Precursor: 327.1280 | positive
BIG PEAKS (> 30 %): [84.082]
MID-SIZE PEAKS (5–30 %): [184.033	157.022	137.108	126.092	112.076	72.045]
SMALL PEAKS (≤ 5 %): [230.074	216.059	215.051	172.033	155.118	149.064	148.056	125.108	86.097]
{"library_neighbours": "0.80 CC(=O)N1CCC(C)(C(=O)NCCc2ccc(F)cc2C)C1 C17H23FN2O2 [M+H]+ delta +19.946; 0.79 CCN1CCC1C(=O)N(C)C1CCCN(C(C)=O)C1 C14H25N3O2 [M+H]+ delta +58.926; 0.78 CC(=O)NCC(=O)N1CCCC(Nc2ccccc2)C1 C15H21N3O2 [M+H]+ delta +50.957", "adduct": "[M+H]+", "formula": "C16H20ClFN2O2", "smiles": "C1COC(c2ccc(F)cc2Cl)CN1C1CCCCNC1=O", "instrument": "Bruker timsTOF Pro 2", "collision_energy": "40 eV", "ccs": "175.3"}
